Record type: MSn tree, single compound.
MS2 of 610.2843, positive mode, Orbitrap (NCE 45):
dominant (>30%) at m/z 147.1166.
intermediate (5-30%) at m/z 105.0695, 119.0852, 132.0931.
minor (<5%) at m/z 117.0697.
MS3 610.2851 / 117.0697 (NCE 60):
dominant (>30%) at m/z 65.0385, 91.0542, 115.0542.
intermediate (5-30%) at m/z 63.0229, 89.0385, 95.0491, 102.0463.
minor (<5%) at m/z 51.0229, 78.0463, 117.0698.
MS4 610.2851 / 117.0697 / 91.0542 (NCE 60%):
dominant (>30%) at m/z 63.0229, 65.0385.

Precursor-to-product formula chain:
C35H40N5O3S+, minus C26H31N5O3S gives C9H9+, minus C2H2 gives C7H7+
adduct	[M+H]+
formula	C35H39N5O3S
smiles	CCn1c(CCCc2ccc(-c3ccc(NS(=O)(=O)c4ccccc4)cn3)cc2)nn(Cc2ccc(C(C)(C)C)cc2)c1=O
